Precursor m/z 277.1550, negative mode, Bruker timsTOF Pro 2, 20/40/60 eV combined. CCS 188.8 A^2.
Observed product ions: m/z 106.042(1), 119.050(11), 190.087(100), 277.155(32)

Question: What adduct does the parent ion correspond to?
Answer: [M-H]-
Question: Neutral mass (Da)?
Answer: 278.1630
Question: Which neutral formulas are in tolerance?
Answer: C9H23N6O2P (+1.0 ppm), C15H22N2O3 (-2.8 ppm), C12H23FN2O4 (-6.9 ppm), C13H27O4P (-8.7 ppm); 13 CHNOPSFCl formulas within 10 ppm
Question: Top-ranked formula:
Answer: C15H22N2O3
Question: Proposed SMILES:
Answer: CC(CCc1ccc(O)cc1)NC(=O)N1CCOCC1
Question: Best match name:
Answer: N-[4-(4-hydroxyphenyl)butan-2-yl]morpholine-4-carboxamide
